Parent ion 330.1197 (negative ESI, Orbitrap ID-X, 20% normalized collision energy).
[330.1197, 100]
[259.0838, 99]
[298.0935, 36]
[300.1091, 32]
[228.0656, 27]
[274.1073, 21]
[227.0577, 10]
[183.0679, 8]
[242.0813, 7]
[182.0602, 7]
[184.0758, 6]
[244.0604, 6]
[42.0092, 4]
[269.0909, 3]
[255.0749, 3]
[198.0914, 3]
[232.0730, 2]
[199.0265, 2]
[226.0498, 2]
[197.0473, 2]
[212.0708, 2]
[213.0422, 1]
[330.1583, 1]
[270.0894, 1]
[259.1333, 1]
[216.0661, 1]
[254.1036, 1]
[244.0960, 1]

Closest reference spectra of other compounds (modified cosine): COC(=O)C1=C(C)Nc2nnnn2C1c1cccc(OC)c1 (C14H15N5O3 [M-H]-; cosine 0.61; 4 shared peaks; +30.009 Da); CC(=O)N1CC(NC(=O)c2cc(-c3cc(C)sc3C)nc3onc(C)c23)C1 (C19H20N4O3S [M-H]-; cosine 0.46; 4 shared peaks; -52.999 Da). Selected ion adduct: [M-H]-. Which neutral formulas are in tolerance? C10H26ClN5OS2 (+0.7 ppm), C14H20F2N3O2P (+2.6 ppm), C15H17N5O4 (-3.3 ppm), C9H22ClN5O6 (+3.4 ppm); 23 CHNOPSFCl formulas within 5 ppm. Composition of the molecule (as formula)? C15H17N5O4. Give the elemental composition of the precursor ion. C15H16N5O4-. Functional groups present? ester, methoxy, benzene ring. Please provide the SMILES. COC(=O)C1=C(C)Nc2nnnn2C1c1ccc(OC)cc1OC.
